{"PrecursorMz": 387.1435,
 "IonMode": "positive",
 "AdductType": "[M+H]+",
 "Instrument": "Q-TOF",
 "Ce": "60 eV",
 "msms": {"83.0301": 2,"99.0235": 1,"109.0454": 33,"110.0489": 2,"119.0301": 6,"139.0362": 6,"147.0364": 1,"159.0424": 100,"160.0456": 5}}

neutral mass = 386.1354
precursor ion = C20H18F3N4O+
formula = C20H17F3N4O
rdbe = 13
smiles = CCCc1nc2c3ccccc3n(Cc3cccc(C(F)(F)F)c3)c(=O)n2n1
